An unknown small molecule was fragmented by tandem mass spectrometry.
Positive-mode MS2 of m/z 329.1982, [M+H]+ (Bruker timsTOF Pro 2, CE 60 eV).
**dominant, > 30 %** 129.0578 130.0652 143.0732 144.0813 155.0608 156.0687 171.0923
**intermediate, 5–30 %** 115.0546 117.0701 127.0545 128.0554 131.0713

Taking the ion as [M+H]+, the neutral mass is 329.1982 - 1.0073 = 328.1909 Da.
With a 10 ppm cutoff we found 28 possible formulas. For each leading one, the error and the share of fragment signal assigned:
C11H24N10S +0.9 ppm, 58%
C18H24N4O2 +3.0 ppm, 92%
C11H21FN10O +7.7 ppm, 78%
C13H22F2N8 -8.0 ppm, 78%
C23H24N2 -9.2 ppm, 92%
Equally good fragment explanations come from C18H24N4O2 and C23H24N2. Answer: C18H24N4O2, with +3.0 ppm error and RDBE 9.
Annotated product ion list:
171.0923 C11H11N2+, loss of C7H14N2O2
156.0687 C10H8N2+, loss of C8H17N2O2
155.0608 C10H7N2+, loss of C8H18N2O2
Candidate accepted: C1N(Cc2ccnn2-c2ccccc2C)CCCC1(O)CC(N)=O, C18H24N4O2.
